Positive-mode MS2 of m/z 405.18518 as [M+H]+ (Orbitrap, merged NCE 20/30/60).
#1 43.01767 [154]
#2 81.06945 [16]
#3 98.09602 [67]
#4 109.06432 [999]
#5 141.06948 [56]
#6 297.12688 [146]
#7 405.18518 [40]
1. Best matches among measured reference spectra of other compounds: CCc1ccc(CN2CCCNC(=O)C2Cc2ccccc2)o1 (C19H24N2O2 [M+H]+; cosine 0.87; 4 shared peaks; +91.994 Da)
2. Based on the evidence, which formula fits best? C21H28N2O4S
3. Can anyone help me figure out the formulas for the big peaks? 297.12688 C14H21N2O3S+, 109.06432 C7H9O+, 98.09602 C6H12N+, 43.01767 C2H3O+
4. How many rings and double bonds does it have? 9
5. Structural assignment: c1cc(C(C)=O)cc(S(=O)(=O)NCC2CCN(Cc3cc(C)oc3C)CC2)c1
